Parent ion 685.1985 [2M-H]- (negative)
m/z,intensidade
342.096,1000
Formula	C16H16F3NO4
Rdbe	8
Instrument	Bruker timsTOF Pro 2
Collision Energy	20 eV
Ccs	246.9
